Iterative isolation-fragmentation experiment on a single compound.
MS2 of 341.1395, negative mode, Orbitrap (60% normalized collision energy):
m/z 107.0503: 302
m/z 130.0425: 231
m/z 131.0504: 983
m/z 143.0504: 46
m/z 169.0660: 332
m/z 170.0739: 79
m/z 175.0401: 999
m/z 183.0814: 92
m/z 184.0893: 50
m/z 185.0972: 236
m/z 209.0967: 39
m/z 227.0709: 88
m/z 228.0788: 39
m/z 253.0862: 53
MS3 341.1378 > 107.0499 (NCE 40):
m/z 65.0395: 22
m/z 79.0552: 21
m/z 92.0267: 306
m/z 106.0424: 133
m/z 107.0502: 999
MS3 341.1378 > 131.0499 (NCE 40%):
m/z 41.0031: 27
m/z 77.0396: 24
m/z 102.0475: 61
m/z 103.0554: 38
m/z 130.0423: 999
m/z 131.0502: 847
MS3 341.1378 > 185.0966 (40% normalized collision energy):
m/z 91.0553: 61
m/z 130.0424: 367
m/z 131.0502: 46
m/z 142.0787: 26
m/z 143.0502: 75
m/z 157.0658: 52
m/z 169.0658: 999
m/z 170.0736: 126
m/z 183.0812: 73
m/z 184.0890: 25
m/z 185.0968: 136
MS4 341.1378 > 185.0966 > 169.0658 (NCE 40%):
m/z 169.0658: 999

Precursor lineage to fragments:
C20H21O5- -(C13H14O4)-> C7H7O-
C20H21O5- -(C11H14O4)-> C9H7O-
C20H21O5- -(C7H8O4)-> C13H13O- -(CH4)-> C12H9O-
{"adduct": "[M-H]-", "formula": "C20H22O5", "class": "Coumarins and derivatives / Hydroxycoumarins", "smiles": "CC1CC(CC(C)(C=C)c2c(O)c3c(C)cccc3oc2=O)OC1=O"}
